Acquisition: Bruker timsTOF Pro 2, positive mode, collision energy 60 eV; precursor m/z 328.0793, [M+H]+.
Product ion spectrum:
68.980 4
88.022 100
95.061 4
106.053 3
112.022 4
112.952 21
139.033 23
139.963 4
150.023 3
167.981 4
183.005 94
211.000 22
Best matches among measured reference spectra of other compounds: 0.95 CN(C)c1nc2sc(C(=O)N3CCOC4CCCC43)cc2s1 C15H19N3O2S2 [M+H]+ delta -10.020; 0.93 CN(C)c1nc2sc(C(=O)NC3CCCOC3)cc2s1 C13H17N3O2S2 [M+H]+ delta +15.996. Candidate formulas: C11H18ClNO8 (-0.2 ppm), C7H14ClF4N5O3 (-0.3 ppm), C13H17N3O3S2 (+2.7 ppm), C21H10FNO2 (+7.5 ppm), C12H16F3NO4S (-9.8 ppm); 73 CHNOPSFCl formulas within 10 ppm. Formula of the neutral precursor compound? C13H17N3O3S2. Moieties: amide, thiophene, thiazole. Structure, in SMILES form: CN(C)c1nc2sc(C(=O)NCC3COCCO3)cc2s1.
